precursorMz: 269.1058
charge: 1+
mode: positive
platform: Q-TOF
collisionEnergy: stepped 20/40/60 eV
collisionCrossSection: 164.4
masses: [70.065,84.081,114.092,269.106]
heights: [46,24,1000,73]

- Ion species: [M+H]+
- neutral_monoisotopic_mass: 268.0979
- Formula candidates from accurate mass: C6H17ClN8S (-0.1 ppm), C9H18FN2O4P (-1.1 ppm), C13H17ClN2O2 (+2.5 ppm), C8H17FN4O3S (-7.5 ppm), C6H11F3N8O (-8.5 ppm); 23 CHNOPSFCl formulas within 10 ppm
- Suggest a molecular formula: C13H17ClN2O2
- Functional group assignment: amide, tertiary amine, benzene ring, morpholine, aryl chloride
- Annotated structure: CC(C(=O)Nc1cccc(Cl)c1)N1CCOCC1
